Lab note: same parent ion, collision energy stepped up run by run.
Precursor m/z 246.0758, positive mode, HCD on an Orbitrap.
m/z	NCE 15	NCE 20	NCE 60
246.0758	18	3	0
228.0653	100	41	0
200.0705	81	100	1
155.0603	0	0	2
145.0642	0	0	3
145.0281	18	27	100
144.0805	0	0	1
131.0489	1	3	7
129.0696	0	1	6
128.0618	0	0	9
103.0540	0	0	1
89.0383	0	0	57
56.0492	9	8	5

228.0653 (C13H10NO3+) dominates at low energy and 145.0281 (C9H5O2+) at high energy.
{"adduct": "[M+H]+", "formula": "C13H11NO4", "smiles": "O=C(NC1(C(=O)O)CC1)c1cc2ccccc2o1"}
